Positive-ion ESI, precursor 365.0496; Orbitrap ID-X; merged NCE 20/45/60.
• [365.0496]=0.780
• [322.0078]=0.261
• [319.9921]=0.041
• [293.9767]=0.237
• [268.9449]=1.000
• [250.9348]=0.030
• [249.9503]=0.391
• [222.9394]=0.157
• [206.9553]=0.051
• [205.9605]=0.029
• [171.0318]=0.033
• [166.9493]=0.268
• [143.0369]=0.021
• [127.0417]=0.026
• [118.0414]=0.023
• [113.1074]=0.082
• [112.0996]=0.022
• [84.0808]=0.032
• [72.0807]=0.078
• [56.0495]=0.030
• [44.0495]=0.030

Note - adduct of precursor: [M+H]+
From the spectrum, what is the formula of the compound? C16H17BrN2O3
Formula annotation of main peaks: 322.0078 C14H13BrNO3+, 293.9767 C12H9BrNO3+, 249.9503 C10H5BrNO2+
Contained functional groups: amide, tertiary amine, benzene ring, piperazine, aryl bromide
Canonical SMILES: CCN1CCN(C(=O)c2cc3cc(Br)ccc3oc2=O)CC1
